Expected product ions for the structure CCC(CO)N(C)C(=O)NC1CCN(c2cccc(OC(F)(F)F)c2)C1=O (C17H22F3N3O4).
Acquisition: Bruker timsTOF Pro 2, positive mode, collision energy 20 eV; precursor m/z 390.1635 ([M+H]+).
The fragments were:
strong (>30%): 261.085 [C11H12F3N2O2+] 390.165 [C17H23F3N3O4+]
medium (5-30%): 104.108 [C5H14NO+] 130.087 [C6H12NO2+] 190.048 [C8H7F3NO+] 287.065 [C12H10F3N2O3+] 372.154 [C17H21F3N3O3+]
